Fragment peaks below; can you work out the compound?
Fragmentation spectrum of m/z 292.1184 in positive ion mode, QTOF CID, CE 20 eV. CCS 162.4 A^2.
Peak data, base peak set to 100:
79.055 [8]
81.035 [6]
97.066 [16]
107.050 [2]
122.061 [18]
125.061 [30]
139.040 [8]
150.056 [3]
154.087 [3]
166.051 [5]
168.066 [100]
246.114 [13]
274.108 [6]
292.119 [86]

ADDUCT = [M+H]+
FORMULA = C15H17NO5
NAME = rac-5-[(1R,2S,4S)-7-oxabicyclo[2.2.1]heptane-2-carbonyl]-4H,5H,6H,7H-furo[3,2-c]pyridine-4-carboxylic acid
SMILES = O=C(O)C1c2ccoc2CCN1C(=O)C1CC2CCC1O2
